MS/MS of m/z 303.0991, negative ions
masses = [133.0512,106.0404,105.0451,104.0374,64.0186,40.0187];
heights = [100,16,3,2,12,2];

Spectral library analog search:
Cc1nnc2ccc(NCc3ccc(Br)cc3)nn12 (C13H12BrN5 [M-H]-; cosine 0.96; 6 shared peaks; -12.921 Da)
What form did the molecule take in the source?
[M-H]-
Suggest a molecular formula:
C16H12N6O
Which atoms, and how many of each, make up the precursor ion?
C16H11N6O-
Fragment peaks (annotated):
133.0512 C6H5N4-
Detected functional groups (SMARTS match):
amide; benzene ring; pyridine
Suggested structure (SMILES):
Cc1nnc2ccc(C(=O)Nc3cccc4ncccc34)nn12
Instrument:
Orbitrap ID-X
CE:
NCE 60%
